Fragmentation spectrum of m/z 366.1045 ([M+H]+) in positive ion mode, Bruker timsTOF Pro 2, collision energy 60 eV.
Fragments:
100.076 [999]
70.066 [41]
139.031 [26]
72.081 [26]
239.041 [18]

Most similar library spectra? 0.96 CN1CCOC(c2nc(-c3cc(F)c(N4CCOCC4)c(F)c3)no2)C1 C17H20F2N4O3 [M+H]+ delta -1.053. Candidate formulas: C13H18F6NO2P (-1.9 ppm), C17H20ClN3O2S (+2.0 ppm), C11H16FN5O8 (-2.9 ppm), C12H12FN9O4 (-6.6 ppm), C14H24ClN3O2S2 (-7.2 ppm); 115 CHNOPSFCl formulas within 10 ppm. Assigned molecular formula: C17H20ClN3O2S. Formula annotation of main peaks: 100.076 C5H10NO+, 70.066 C4H8N+. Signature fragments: 100.076 = methylene-morpholinium. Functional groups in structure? amide, tertiary amine, benzene ring, morpholine, thiazole, aryl chloride. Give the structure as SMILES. Cc1ccc(Cc2cnc(NC(=O)CN3CCOCC3)s2)cc1Cl.
